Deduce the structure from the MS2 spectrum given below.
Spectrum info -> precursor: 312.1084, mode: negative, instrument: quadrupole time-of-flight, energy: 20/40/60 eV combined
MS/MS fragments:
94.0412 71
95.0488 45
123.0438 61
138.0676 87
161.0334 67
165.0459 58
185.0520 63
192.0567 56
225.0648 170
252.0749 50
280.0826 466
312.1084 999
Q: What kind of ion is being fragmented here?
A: [M-H]-
Q: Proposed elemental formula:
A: C13H14F3N5O
Q: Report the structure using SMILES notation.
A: COC1CN(c2ncccc2C(F)(F)F)CC1c1c[nH]nn1
